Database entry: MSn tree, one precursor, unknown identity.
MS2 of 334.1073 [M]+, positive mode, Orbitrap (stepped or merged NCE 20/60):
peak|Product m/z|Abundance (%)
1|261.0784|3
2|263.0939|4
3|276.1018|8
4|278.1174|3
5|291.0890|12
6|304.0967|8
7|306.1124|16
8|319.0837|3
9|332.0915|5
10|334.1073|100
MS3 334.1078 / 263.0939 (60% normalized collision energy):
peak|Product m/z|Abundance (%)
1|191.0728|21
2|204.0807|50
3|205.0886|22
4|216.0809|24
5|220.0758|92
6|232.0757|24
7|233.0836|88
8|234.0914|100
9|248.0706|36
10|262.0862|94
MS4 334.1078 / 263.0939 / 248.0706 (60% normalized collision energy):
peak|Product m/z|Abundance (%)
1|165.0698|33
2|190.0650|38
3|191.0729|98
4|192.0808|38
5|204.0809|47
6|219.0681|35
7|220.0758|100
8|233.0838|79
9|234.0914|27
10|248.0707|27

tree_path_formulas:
C20H16NO4+, minus C3H3O2 gives C17H13NO2+, minus CH3 gives C16H10NO2+
So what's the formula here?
C20H16NO4+
Is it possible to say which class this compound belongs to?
Protoberberine alkaloids and derivatives
What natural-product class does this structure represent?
Alkaloids / Tyrosine alkaloids / Protoberberine alkaloids
Proposed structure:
Cc1c2[n+](cc3c4c(ccc13)OCO4)CCc1cc3c(cc1-2)OCO3
Substance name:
Corysamine
Family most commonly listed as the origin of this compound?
Papaveraceae
